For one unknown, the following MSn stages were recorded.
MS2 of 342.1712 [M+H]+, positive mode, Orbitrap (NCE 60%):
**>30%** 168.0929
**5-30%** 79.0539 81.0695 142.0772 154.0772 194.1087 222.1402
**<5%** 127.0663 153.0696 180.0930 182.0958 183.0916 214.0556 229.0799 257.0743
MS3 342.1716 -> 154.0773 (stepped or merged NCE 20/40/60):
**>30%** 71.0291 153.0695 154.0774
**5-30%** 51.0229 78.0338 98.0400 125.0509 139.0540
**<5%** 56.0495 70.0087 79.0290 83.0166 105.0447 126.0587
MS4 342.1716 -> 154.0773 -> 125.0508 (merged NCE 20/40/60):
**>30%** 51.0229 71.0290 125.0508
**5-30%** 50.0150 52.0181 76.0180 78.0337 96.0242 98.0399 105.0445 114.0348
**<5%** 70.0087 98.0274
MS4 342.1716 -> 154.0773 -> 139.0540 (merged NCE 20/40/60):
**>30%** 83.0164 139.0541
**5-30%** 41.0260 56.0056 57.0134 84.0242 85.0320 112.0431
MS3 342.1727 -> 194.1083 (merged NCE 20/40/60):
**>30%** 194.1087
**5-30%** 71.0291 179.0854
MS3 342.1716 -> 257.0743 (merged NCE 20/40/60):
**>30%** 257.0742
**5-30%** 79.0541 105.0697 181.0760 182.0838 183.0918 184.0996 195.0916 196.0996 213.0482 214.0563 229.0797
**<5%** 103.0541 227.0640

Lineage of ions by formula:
C18H21FN5O+ -(C11H12N2O)-> C7H9FN3+ -(CH3N)-> C6H6FN2+
C18H21FN5O+ -(C11H12N2O)-> C7H9FN3+ -(CH3)-> C6H6FN3+
C18H21FN5O+ -(C8H8N2O)-> C10H13FN3+
1. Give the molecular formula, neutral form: C18H20FN5O
2. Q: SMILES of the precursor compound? CCc1ncnc(N2CCCC(COc3cc(C#N)ccn3)C2)c1F
